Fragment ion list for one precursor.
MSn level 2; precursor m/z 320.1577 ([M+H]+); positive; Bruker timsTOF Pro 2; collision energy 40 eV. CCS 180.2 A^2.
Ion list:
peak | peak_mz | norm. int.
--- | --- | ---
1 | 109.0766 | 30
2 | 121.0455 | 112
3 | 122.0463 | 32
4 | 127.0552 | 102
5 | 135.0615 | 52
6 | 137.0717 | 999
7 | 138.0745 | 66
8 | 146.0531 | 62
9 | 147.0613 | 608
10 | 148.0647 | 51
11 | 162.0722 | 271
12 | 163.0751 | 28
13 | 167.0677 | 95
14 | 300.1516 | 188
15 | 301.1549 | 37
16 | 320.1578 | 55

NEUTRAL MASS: 319.1496
PRECURSOR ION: C17H20F2N3O+
FRAGMENTS: 300.1516 C17H19FN3O+; 167.0677 C10H9F2+; 137.0717 C7H9N2O+
NEUTRAL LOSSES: FH (hydrogen fluoride) to 300.1516
FORMULA: C17H19F2N3O
RDBE: 9
GROUPS: amide; benzene ring; pyrrolidine; pyrazole; aryl fluoride
SMILES: Cc1nn(C)c(C)c1C(=O)N1CCC(F)(c2ccc(F)cc2)C1
